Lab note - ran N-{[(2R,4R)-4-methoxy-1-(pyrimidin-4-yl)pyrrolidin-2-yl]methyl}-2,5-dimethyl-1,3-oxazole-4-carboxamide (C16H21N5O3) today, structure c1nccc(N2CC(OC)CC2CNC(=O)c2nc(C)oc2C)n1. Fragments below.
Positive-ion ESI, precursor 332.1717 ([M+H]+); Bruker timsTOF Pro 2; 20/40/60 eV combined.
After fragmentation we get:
strong (>30%): 332.1735 [C16H22N5O3+]
medium (5-30%): 124.0399 [C6H6NO2+] 160.0877 [C9H10N3+] 192.1140 [C10H14N3O+] 120.0562 [C6H6N3+]
weak (<5%): 152.0825 [C7H10N3O+] 82.0295 [C4H4NO+] 300.1463 [C15H18N5O2+] 82.0655 [C5H8N+]
CCS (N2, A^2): 179.3
